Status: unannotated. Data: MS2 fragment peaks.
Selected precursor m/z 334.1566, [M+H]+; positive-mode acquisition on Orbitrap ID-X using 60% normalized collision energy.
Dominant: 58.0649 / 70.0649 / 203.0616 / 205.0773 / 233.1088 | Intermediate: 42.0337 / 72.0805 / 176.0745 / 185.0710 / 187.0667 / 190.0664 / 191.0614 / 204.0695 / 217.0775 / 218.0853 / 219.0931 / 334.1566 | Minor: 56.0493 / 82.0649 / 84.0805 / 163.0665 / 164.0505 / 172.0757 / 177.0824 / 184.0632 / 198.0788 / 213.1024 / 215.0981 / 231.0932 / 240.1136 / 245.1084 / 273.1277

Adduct [M+H]+ -> M = 334.1566 - 1.0073 = 333.1493 Da
Mass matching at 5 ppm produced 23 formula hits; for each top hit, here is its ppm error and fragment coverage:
C18H24NO3P -0.2 ppm, 86%
C9H22ClF2N7O2 +0.5 ppm, 82%
C8H22F2N7O3P +1.0 ppm, 87%
C17H20FN3O3 +1.4 ppm, 100%
Final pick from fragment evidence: C17H20FN3O3, at +1.4 ppm, RDBE 9.
The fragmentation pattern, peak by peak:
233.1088 C13H14FN2O+, loss of C4H7NO2
219.0931 C12H12FN2O+, loss of C5H9NO2
205.0773 C11H10FN2O+, loss of C6H11NO2
204.0695 C11H9FN2O+, loss of C6H12NO2
203.0616 C11H8FN2O+, loss of C6H13NO2
70.0649 C4H8N+, loss of C13H13FN2O3
58.0649 C3H8N+, loss of C14H13FN2O3
Pretty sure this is Pefloxacin, C17H20FN3O3, SMILES CCn1cc(C(=O)O)c(=O)c2cc(F)c(N3CCN(C)CC3)cc21.
Which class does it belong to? Organoheterocyclic compounds > Quinolines and derivatives > Quinoline carboxylic acids
